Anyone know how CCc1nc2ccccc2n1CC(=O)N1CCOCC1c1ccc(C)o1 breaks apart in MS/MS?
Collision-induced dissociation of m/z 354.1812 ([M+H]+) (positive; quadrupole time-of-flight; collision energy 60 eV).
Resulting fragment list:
strong (>30%): 159.0920
medium (5-30%): 95.0499 131.0610 132.0684 145.0765 147.0922
weak (<5%): 119.0609
CCS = 184.8
